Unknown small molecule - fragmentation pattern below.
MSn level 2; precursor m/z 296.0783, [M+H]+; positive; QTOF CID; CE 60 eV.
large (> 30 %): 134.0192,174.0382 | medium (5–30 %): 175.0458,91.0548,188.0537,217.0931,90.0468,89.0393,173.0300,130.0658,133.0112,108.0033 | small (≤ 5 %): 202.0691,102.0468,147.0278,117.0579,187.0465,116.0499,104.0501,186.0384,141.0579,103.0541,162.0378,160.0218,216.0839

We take [M+H]+, so the intact neutral weighs 296.0783 - 1.0073 = 295.0710 Da.
For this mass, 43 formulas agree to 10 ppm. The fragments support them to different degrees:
C14H17NO2S2 +3.2 ppm, 100%
C10H13F3N3O2P +4.3 ppm, 100%
C6H13F4N5O2S -5.4 ppm, 100%
Rather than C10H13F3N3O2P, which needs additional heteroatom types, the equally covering C14H17NO2S2 is selected (+3.2 ppm, RDBE 7).
Fragment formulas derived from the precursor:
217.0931 C13H15NS+, loss of CH3O2S
202.0691 C12H12NS+, loss of C2H6O2S
188.0537 C11H10NS+, loss of C3H8O2S
175.0458 C10H9NS+, loss of C4H9O2S
174.0382 C10H8NS+, loss of C4H10O2S
173.0300 C10H7NS+, loss of C4H11O2S
108.0033 C6H4S+, loss of C8H14NO2S
Putative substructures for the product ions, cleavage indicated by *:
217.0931 *c1ccc(-c2csc(CCCC)n2)cc1
202.0691 *CCCc1nc(-c2ccc(*)cc2)cs1
188.0537 *CCc1nc(-c2ccc(*)cc2)cs1
175.0458 *Cc1nc(-c2ccc(*)cc2)cs1
Correct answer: CCCCc1nc(-c2ccc(S(C)(=O)=O)cc2)cs1 with formula C14H17NO2S2
